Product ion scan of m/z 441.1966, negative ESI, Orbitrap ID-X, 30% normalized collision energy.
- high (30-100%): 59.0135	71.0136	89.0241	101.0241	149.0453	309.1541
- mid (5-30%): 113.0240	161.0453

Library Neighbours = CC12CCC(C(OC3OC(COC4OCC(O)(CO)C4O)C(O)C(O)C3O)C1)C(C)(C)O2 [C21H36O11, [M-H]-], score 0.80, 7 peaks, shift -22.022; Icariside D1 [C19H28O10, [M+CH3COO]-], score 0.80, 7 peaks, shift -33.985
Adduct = [M-H]-
Neutral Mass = 442.2050
Candidate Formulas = C16H30N10OS2 (-1.5 ppm), C18H34O12 (-2.6 ppm), C14H30F4N4O7 (-2.7 ppm), C21H35N2O4PS (-3.7 ppm), C21H32F5O2P (-4.8 ppm); 74 CHNOPSFCl formulas within 5 ppm
Formula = C18H34O12
Precursor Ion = C18H33O12-
Fragments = 309.1541 C13H25O8-; 161.0453 C6H9O5-; 149.0453 C5H9O5-; 113.0240 C5H5O3-; 101.0241 C4H5O3-; 89.0241 C3H5O3-; 71.0136 C3H3O2-; 59.0135 C2H3O2-
Neutral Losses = C5H8O4 (an anhydropentose) to 309.1541
Smiles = CC(C)C(O)(CO)CCOC1OC(COC2OCC(O)(CO)C2O)C(O)C(O)C1O
